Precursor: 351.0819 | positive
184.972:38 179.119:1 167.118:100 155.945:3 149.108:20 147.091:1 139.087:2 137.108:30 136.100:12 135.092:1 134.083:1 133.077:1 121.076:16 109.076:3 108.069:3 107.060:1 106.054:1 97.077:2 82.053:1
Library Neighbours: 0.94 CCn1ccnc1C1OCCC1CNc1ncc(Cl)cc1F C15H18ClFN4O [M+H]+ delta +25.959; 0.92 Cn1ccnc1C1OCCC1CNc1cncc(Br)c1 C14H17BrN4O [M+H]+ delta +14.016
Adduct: [M+H]+
Formula: C15H19BrN4O
Precursor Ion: C15H20BrN4O+
Groups: pyridine; imidazole; aryl bromide
Name: 5-bromo-N-{[(2R,3S)-2-(1-ethyl-1H-imidazol-2-yl)oxolan-3-yl]methyl}pyridin-3-amine
Smiles: C(Nc1cncc(Br)c1)C1CCOC1c1nccn1CC
Instrument: Bruker timsTOF Pro 2
Collision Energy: 40 eV
Ccs: 174.0
